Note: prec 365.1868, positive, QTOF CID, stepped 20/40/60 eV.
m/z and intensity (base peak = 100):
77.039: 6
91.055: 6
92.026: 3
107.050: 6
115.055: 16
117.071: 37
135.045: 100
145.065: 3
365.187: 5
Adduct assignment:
[M+H]+
Best-fit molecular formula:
C22H24N2O3
Contained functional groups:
amide; methoxy; benzene ring; piperazine
Best-matching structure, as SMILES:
COc1ccc(C(=O)N2CCN(C(=O)C3(c4ccccc4)CC3)CC2)cc1
